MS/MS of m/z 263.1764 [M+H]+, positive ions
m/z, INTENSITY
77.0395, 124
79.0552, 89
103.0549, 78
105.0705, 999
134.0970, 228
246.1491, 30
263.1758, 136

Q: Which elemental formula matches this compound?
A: C15H22N2O2
Q: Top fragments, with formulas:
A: 134.0970 C9H12N+; 105.0705 C8H9+; 103.0549 C8H7+; 79.0552 C6H7+; 77.0395 C6H5+
Q: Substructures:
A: amide; secondary amine; benzene ring
Q: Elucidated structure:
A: Cc1ccccc1CNCC1(C(N)=O)CCOCC1
Q: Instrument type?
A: Bruker timsTOF Pro 2
Q: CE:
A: 20/40/60 eV combined
